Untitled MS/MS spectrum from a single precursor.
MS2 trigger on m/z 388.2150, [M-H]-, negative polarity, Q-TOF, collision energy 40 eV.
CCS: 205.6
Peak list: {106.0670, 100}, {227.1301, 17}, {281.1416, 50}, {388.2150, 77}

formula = C23H27N5O
smiles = CN(CCC(=O)Nc1cccc(-c2nnc3n2CCCCC3)c1)c1ccccc1
name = 3-[methyl(phenyl)amino]-N-(3-{5H,6H,7H,8H,9H-[1,2,4]triazolo[4,3-a]azepin-3-yl}phenyl)propanamide
